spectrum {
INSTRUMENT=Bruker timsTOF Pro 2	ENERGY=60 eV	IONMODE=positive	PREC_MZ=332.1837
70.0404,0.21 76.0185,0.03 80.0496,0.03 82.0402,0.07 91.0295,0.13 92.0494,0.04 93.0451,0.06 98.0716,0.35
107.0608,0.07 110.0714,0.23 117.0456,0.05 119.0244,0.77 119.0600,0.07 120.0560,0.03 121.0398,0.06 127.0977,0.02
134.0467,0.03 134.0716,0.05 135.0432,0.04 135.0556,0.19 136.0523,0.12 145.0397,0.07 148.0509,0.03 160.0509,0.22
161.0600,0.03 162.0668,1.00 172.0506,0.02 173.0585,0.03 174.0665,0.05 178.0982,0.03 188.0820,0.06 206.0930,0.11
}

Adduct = [M+H]+
Formula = C15H21N7O2
Groups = urea; pyridine; morpholine
Smiles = CCn1cnnc1CNC(=O)Nc1ccc(N2CCOCC2)nc1
Name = 3-[(4-ethyl-4H-1,2,4-triazol-3-yl)methyl]-1-[6-(morpholin-4-yl)pyridin-3-yl]urea
